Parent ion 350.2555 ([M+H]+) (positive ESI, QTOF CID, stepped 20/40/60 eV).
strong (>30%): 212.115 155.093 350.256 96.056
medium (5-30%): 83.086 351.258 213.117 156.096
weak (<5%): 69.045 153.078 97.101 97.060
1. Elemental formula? C18H31N5O2
2. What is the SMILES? CNC(=O)Cn1cc(NC(=O)CNC2CCCCC2C(C)(C)C)cn1
